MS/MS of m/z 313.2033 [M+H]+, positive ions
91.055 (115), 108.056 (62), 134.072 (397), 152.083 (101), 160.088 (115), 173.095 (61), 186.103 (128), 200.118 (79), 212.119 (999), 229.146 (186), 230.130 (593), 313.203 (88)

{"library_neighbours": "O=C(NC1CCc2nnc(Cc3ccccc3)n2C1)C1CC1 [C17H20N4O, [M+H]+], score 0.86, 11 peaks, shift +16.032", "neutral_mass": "312.1950", "formula": "C18H24N4O", "fragments": "229.146 C13H17N4+; 212.119 C13H14N3+; 134.072 C7H8N3+", "smiles": "CC(C)CC(=O)NC1CCc2nnc(Cc3ccccc3)n2C1", "instrument": "Bruker timsTOF Pro 2", "collision_energy": "40 eV", "ccs": "176.1"}
